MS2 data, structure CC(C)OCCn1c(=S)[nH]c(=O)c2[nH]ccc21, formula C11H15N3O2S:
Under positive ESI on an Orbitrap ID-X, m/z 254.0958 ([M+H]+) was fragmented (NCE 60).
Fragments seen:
Mass I(rel) Ion
45.0336 21 C2H5O+
80.0495 36
81.0448 4
82.0526 5
93.0447 6
106.0401 8
107.0604 38
108.0445 5
125.0710 6
134.0351 22
135.0191 4
135.0554 100
138.0122 19 C5H4N3S+
150.9963 59 C6H3N2OS+
152.0457 41
153.0662 4
166.0073 11 C6H4N3OS+
168.0229 5 C6H6N3OS+
169.0071 6
194.0386 82 C8H8N3OS+
